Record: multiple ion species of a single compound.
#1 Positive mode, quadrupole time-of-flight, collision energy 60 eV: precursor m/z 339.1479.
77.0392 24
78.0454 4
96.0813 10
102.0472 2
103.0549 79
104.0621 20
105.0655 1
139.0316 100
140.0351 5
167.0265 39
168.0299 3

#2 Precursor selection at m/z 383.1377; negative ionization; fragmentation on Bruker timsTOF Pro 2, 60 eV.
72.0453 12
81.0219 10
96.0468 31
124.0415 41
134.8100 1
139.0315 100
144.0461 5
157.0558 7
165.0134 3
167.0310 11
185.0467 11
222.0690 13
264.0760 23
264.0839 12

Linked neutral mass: 338.1406 from 339.1479 as [M+H]+, 338.1395 from 383.1377 as [M+HCOO]-
FORMULA: C17H23ClN2O3
FRAGMENTS: from the [M+HCOO]- precursor, 222.0690 C12H13ClNO-, 139.0315 C8H8Cl-, 124.0415 C6H6NO2-, 96.0468 C5H6NO-, 72.0453 C3H6NO-
SMILES: CNC(=O)CC1(O)CCCN(C(=O)c2cc(C)c(Cl)cc2C)C1
